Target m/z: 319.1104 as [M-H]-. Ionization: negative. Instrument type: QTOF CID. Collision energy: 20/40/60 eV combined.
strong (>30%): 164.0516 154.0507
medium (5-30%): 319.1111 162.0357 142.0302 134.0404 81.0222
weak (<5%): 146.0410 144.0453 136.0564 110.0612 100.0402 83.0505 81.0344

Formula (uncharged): C16H17FN2O4. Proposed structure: O=C(CCN1C(=O)CCc2cc(F)ccc21)NC1(C(=O)O)CC1.
